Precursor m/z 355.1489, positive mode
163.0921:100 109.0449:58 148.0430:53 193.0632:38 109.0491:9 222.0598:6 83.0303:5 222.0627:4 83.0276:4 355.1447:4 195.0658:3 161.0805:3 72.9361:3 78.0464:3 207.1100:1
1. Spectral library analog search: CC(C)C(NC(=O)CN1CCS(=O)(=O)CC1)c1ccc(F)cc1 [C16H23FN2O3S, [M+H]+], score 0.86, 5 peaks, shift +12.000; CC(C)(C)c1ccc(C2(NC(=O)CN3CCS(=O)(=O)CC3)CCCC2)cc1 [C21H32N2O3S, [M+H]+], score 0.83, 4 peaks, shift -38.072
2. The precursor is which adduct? [M+H]+
3. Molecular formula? C17H23FN2O3S
4. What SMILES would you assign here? O=C(CN1CCS(=O)(=O)CC1)NC1(c2ccc(F)cc2)CCCC1
5. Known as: 2-(1,1-dioxo-1lambda6-thiomorpholin-4-yl)-N-[1-(4-fluorophenyl)cyclopentyl]acetamide
6. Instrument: Bruker timsTOF Pro 2
7. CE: stepped 20/40/60 eV
8. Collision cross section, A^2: 189.0
